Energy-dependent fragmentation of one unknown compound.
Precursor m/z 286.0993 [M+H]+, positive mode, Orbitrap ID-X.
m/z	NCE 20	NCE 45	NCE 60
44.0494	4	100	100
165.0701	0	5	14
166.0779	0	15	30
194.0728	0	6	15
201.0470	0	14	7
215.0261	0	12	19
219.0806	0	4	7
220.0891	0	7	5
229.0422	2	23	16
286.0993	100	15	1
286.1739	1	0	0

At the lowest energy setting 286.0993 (C17H17ClNO+) is the base peak; at the highest, 44.0494 (C2H6N+) is.
Fragments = 229.0422 C14H10ClO+; 215.0261 C13H8ClO+; 201.0470 C13H10Cl+; 194.0728 C11H13ClN+; 166.0779 C13H10+; 165.0701 C13H9+; 44.0494 C2H6N+
Formula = C17H16ClNO
Smiles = CN1CC2c3ccccc3Oc3ccc(Cl)cc3C2C1
Name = Asenapine
